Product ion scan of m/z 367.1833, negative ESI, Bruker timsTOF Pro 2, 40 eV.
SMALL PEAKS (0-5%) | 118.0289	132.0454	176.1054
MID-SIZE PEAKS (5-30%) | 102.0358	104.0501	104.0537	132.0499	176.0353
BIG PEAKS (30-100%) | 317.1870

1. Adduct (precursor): [M-H]-
2. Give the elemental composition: C19H26F2N2O3
3. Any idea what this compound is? N-[2-(4-tert-butylpiperidin-1-yl)-2-oxoethyl]-2-(difluoromethoxy)benzamide
4. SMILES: CC(C)(C)C1CCN(C(=O)CNC(=O)c2ccccc2OC(F)F)CC1
